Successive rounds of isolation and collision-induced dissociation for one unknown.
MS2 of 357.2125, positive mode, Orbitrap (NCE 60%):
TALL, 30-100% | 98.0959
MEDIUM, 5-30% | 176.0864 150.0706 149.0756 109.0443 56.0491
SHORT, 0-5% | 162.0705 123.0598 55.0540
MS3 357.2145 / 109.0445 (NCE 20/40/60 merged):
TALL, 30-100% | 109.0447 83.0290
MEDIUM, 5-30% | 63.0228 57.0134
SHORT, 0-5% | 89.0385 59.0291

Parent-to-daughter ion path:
C22H27F2N2+, minus C15H21FN2 gives C7H6F+
Note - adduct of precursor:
[M+H]+
What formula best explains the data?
C22H26F2N2
What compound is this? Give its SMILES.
Fc1ccc(C2CCCN(CCN3CCCC3)c3cc(F)ccc32)cc1
